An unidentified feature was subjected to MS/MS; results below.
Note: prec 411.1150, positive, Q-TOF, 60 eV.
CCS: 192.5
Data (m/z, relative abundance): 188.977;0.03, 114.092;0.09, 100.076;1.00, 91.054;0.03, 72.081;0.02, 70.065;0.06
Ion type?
[M+H]+
Identify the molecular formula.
C19H23ClN2O4S
Identify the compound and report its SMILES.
COc1ccc(S(=O)(=O)N(CCN2CCOCC2)c2ccccc2)cc1Cl
Annotated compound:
3-chloro-4-methoxy-N-[2-(morpholin-4-yl)ethyl]-N-phenylbenzene-1-sulfonamide
